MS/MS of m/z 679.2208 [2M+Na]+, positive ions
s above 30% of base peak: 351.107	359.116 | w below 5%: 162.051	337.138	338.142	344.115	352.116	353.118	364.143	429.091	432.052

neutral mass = 328.1147
formula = C14H15F3N4O2
instrument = Bruker timsTOF Pro 2
collision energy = 20/40/60 eV combined
ccs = 252.1
